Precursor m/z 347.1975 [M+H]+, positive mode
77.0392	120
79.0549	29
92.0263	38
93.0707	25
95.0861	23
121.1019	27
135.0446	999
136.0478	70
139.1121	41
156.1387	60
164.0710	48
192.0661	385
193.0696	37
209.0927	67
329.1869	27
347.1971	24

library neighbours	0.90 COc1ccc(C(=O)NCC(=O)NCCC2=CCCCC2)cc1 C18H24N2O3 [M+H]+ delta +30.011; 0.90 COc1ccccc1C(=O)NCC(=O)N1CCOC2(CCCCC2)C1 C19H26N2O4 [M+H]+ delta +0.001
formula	C19H26N2O4
fragments	209.0927 C10H13N2O3+; 192.0661 C10H10NO3+; 156.1387 C9H18NO+; 135.0446 C8H7O2+; 77.0392 C6H5+
diagnostic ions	135.0446 = methylenedioxybenzyl or methoxybenzoyl; 77.0392 = phenyl
smiles	C(=O)(NCC(=O)NC1CCOC2(CCCC2)C1)c1ccccc1OC
instrument	Bruker timsTOF Pro 2
collision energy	20/40/60 eV combined
ccs	192.4
